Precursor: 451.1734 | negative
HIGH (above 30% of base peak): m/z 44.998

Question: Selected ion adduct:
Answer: [M+HCOO]-
Question: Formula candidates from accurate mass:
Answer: C21H22N6O3 (-0.3 ppm), C16H23ClN10O (+1.8 ppm), C11H28FN6O7P (+2.7 ppm); 71 CHNOPSFCl formulas within 5 ppm
Question: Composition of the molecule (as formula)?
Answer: C21H22N6O3
Question: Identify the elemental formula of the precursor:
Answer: C22H23N6O5-
Question: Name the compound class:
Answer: Diazinanes / Piperazines
Question: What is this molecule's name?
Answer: 7-{4-OXO-4-[4-(2-PYRIDYL)PIPERAZINO]BUTYL}FURO[2',3':4,5]PYRROLO[1,2-D][1,2,4]TRIAZIN-8(7H)-ONE
Question: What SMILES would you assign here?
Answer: O=C(CCCn1ncn2c(cc3occc32)c1=O)N1CCN(c2ccccn2)CC1
Question: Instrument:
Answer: Orbitrap ID-X
Question: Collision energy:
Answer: NCE 60%
